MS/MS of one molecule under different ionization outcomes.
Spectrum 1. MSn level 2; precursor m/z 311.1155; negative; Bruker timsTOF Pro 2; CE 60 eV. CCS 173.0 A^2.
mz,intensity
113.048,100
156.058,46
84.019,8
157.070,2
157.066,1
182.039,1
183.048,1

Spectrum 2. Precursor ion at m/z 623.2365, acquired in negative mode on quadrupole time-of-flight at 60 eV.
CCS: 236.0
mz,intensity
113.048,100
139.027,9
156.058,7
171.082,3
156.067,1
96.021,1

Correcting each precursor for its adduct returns 312.1228 from 311.1155 as [M-H]-, 312.1219 from 623.2365 as [2M-H]-.
{"formula": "C16H16N4O3", "fragments": "from the [2M-H]- precursor, 139.027 C4H3N4O2-; 113.048 C3H5N4O-", "smiles": "COc1ccc2cccc(CC(=O)NCc3n[nH]c(=O)[nH]3)c2c1"}
